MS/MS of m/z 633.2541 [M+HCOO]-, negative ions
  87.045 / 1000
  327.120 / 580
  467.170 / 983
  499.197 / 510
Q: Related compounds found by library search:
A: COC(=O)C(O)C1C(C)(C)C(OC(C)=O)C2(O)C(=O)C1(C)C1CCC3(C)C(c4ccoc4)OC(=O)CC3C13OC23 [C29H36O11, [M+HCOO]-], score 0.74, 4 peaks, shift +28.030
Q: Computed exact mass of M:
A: 588.2571
Q: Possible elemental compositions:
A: C28H43ClF5O3P (+0.1 ppm), C24H42F6O7S (+0.6 ppm), C25H33FN10O6 (-1.6 ppm), C31H40O11 (-2.0 ppm), C21H37N10O8P (+4.3 ppm); 272 CHNOPSFCl formulas within 5 ppm
Q: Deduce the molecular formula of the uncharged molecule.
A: C31H40O11
Q: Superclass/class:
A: Triterpenoids
Q: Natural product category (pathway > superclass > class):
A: Terpenoids; Triterpenoids; Limonoids
Q: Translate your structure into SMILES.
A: COC(=O)C(O)C1C(C)(C)C(OC(=O)C(C)C)C2(O)C(=O)C1(C)C1CCC3(C)C(c4ccoc4)OC(=O)CC3C13OC23
Q: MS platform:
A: Orbitrap ID-X
Q: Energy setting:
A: NCE 15%
